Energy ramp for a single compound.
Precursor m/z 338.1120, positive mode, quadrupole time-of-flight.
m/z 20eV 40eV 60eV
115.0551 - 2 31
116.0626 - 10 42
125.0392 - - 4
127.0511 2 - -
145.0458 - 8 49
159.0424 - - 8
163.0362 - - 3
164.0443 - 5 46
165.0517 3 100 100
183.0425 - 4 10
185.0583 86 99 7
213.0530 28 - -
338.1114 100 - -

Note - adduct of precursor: [M+H]+
Major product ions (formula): 213.0530 C11H8F3O+; 185.0583 C10H8F3+; 164.0443 C7H6N3O2+
Q: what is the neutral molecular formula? C16H14F3N3O2
Putative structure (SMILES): c1(NC(=O)C2(c3ccc(C(F)(F)F)cc3)CC2)cc(C)[nH]c(=O)n1
So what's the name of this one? N-(6-methyl-2-oxo-1,2-dihydropyrimidin-4-yl)-1-[4-(trifluoromethyl)phenyl]cyclopropane-1-carboxamide
